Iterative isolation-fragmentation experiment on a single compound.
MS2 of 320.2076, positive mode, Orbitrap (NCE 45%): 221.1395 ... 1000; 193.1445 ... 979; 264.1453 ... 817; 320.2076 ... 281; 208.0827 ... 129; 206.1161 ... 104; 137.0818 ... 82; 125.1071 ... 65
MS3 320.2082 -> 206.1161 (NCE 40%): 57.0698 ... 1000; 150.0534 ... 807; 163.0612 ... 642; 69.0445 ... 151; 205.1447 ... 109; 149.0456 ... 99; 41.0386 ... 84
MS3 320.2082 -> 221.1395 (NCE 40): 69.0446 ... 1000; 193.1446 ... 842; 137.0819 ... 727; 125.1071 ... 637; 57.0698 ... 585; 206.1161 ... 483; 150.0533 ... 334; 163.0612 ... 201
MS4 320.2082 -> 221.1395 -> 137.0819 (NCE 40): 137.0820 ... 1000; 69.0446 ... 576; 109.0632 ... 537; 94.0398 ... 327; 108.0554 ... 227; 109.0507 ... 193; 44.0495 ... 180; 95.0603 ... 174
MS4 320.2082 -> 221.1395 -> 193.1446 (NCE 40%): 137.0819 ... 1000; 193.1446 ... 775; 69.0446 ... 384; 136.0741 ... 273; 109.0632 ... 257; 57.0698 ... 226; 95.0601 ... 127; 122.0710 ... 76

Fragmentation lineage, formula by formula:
C16H26N5O2+ -(C6H12NO)-> C10H14N4O+
C16H26N5O2+ -(C5H9NO)-> C11H17N4O+ -(CO)-> C10H17N4+
Adduct	[M+H]+
Formula	C16H25N5O2
Smiles	CC(C)CN1CCn2c1nc1c2c(=O)n(CC(C)C)c(=O)n1C
